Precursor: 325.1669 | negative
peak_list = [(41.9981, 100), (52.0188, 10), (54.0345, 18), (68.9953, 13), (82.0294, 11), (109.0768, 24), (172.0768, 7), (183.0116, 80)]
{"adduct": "[M-H]-", "candidate_formulas": "C18H22N4O2 (-0.3 ppm), C13H23ClN8 (+2.3 ppm), C13H22F4N4O (+3.7 ppm); 17 CHNOPSFCl formulas within 5 ppm", "formula": "C18H22N4O2", "diagnostic_ions": "41.9981 = cyanate", "groups": "amide, lactam, benzene ring, pyrazole", "smiles": "CCc1nn(C)cc1C(=O)NC1CCC(=O)NC1c1ccccc1", "instrument": "Orbitrap ID-X", "collision_energy": "NCE 60%"}
